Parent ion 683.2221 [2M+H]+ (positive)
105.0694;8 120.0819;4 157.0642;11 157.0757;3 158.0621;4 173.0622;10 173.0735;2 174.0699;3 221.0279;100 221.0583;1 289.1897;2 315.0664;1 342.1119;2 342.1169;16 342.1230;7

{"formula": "C19H19NO3S", "fragments": "342.1169 C19H20NO3S+, 221.0279 C11H9O3S+, 158.0621 C7H12NOS+, 120.0819 C8H10N+, 105.0694 C8H9+", "groups": "methoxy, sulfonamide, benzene ring", "smiles": "COc1ccc(S(=O)(=O)NCCc2ccccc2)c2ccccc12", "name": "4-methoxy-N-(2-phenylethyl)naphthalene-1-sulfonamide", "instrument": "Bruker timsTOF Pro 2", "collision_energy": "40 eV", "ccs": "245.1"}
